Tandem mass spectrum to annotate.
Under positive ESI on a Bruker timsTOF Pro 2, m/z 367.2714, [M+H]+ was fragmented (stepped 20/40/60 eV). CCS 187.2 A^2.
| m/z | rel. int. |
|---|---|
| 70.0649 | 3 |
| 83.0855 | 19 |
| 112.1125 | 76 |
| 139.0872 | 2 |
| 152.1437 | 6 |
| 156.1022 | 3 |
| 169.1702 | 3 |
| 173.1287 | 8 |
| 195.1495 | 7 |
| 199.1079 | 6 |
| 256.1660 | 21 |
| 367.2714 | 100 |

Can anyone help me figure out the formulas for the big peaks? 256.1660 C12H22N3O3+, 112.1125 C7H14N+, 83.0855 C6H11+
What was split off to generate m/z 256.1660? C7H13N
Formula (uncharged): C19H34N4O3
RDB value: 5
Which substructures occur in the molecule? amide; methoxy; tertiary amine; urea; piperidine
Structure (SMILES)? COCC(=O)N1CCC(NC(=O)NCC2CCN2C2CCCCC2)CC1
Which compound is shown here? 3-[(1-cyclohexylazetidin-2-yl)methyl]-1-[1-(2-methoxyacetyl)piperidin-4-yl]urea
